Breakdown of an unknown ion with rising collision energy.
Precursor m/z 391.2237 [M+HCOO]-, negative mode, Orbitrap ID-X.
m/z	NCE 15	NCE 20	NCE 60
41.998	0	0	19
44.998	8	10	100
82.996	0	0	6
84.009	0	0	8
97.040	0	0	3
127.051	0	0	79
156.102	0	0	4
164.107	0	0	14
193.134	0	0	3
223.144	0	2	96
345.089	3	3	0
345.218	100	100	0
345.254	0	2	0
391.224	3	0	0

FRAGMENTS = 345.218 C20H29N2O3-, 223.144 C12H19N2O2-, 164.107 C10H14NO-, 127.051 C5H7N2O2-, 41.998 CNO-
FORMULA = C20H30N2O3
SMILES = O=C(NC1COCC1NC(=O)C1CCC=CCC1)C1CCC=CCC1
